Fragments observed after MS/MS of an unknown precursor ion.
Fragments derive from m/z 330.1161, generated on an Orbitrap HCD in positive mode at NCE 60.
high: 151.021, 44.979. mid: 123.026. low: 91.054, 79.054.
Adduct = [M+H]+
Formula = C18H19NO3S
Smiles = CCC1(C)Oc2ccc(NC(=O)c3ccccc3SC)cc2O1
